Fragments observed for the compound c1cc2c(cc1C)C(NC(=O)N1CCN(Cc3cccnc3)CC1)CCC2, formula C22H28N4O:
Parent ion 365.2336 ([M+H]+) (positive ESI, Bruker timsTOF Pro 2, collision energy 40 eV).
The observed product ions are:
* 145.1018, Intensität 100
* 178.1344, Intensität 75
* 92.0498, Intensität 10
* 85.0754, Intensität 8
* 105.0697, Intensität 8
* 94.0649, Intensität 6
* 143.0857, Intensität 4
* 181.0658, Intensität 3
* 130.0783, Intensität 3
* 72.0822, Intensität 2
CCS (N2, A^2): 189.1
